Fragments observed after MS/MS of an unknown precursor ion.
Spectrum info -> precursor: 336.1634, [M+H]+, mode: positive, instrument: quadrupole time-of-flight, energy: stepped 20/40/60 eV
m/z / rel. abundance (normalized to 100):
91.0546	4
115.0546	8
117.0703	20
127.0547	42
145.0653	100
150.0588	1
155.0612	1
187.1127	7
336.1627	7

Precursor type [M+H]+; M(neutral) = 336.1634 - 1.0073 = 335.1561 Da.
38 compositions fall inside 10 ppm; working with C18H25NO3S (+1.8 ppm; RDBE 7).
Working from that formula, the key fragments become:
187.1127 C13H15O+, loss of C5H11NO2S
145.0653 C10H9O+, loss of C8H17NO2S
127.0547 C10H7+, loss of C8H19NO3S
117.0703 C9H9+, loss of C9H17NO3S
115.0546 C9H7+, loss of C9H19NO3S
91.0546 C7H7+, loss of C11H19NO3S; benzyl/tropylium
Proposed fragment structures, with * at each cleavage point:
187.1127 *C(=O)C1CC1c1ccc(C(C)C)cc1
145.0653 *C(=O)C1CC1c1ccc(*)cc1
117.0703 *c1ccc(C(C)C)cc1
115.0546 *c1ccc(C2CC2*)cc1
It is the C18H25NO3S compound drawn as CC(C)c1ccc(C2CC2C(=O)NCC2CCS(=O)(=O)C2)cc1.
